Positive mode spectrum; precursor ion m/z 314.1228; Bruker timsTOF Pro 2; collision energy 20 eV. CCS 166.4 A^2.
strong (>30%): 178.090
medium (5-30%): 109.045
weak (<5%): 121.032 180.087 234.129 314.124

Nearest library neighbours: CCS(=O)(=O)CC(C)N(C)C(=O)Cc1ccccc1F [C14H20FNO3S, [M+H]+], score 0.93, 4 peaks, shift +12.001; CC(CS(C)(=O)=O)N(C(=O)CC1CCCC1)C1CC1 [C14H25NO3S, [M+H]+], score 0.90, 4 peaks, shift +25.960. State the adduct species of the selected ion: [M+H]+. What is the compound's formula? C15H20FNO3S. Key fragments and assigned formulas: 178.090 C7H16NO2S+; 109.045 C7H6F+. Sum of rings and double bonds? 6. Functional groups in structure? amide, sulfone, benzene ring, aryl fluoride. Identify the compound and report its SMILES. CC(CS(C)(=O)=O)N(C(=O)Cc1cccc(F)c1)C1CC1.
